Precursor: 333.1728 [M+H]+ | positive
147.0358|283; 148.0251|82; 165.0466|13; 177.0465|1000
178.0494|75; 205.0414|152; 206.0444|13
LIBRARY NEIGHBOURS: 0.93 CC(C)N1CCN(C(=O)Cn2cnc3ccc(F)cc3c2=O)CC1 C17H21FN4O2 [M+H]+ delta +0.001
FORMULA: C17H21FN4O2
SMILES: CN(C)C(CNC(=O)Cn1cnc2ccc(F)cc2c1=O)C1CC1
INSTRUMENT: Bruker timsTOF Pro 2
COLLISION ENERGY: 40 eV
CCS: 174.7
